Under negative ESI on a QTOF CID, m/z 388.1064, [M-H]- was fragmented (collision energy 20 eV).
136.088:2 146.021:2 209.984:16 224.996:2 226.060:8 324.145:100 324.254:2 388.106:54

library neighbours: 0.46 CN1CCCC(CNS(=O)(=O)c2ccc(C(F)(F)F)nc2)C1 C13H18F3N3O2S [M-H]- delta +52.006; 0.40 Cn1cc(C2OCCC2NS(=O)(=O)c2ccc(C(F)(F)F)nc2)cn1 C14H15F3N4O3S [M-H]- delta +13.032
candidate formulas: C15H18F3N5O2S (+0.9 ppm), C9H21Cl2F4N7O (+4.1 ppm), C11H23N3O10S (+8.4 ppm); 135 CHNOPSFCl formulas within 10 ppm
formula: C15H18F3N5O2S
precursor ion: C15H17F3N5O2S-
fragments: 209.984 C6H3F3NO2S-
smiles: CCN1CCN(S(=O)(=O)c2ccc(C(F)(F)F)nc2)CC1c1ncc[nH]1
